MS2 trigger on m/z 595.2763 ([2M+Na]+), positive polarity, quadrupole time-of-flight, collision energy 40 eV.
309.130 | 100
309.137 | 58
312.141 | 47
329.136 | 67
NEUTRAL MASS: 286.1430
FORMULA: C15H18N4O2
